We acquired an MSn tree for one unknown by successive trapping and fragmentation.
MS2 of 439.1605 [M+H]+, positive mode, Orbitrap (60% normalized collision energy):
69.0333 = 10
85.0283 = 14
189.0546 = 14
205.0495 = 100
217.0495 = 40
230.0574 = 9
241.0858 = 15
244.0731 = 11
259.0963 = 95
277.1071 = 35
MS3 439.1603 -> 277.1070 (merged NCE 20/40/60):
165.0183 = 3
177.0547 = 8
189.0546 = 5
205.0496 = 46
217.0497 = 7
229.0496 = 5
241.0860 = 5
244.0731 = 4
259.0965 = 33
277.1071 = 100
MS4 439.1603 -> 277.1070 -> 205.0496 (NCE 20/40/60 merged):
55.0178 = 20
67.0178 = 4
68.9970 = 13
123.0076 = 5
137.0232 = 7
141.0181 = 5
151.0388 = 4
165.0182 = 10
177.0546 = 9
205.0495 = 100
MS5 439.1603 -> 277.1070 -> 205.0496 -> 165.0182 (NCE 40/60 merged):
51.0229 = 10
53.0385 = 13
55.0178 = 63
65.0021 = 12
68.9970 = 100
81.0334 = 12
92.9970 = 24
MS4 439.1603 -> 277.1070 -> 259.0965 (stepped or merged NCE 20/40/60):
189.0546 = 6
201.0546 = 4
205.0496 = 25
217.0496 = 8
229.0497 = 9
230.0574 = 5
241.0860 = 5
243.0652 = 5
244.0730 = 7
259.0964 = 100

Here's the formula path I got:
C21H27O10+ -(C6H10O5)-> C15H17O5+ -(C4H8O)-> C11H9O4+ -(C3H4)-> C8H5O4+
C21H27O10+ -(C6H10O5)-> C15H17O5+ -(H2O)-> C15H15O4+
Question: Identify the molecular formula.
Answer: C21H26O10
Question: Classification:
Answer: Organoheterocyclic compounds > Benzopyrans
Question: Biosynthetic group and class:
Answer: Polyketides; Chromanes
Question: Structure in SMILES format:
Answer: Cc1cc(=O)c2c(O)c3c(cc2o1)OC(C)(C)C(OC1OC(CO)C(O)C(O)C1O)C3
Question: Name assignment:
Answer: sec-o-Glucosylhamaudol
